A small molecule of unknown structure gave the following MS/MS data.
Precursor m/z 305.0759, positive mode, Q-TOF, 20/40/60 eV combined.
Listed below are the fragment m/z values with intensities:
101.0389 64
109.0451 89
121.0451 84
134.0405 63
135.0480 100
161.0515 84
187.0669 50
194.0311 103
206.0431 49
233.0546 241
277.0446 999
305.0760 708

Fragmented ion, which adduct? [M+H]+
Anyone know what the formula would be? C15H13FN2O2S
Any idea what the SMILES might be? CCOC(=O)c1sc2nc(-c3ccc(F)cc3)cn2c1C
